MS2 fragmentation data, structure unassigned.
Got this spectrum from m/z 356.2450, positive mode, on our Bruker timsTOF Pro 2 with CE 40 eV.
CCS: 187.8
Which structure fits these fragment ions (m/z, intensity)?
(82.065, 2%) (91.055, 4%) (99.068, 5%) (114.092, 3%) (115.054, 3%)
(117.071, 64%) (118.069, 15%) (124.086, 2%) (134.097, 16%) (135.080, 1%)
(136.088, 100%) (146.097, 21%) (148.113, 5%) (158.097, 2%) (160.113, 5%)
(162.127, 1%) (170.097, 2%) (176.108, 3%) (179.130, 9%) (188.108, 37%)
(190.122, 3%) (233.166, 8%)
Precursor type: [M+H]+. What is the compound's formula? C20H29N5O. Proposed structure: C(C1OCCN(C)C1c1ccccc1)N(C)Cc1nnc(C2CC2)n1C.
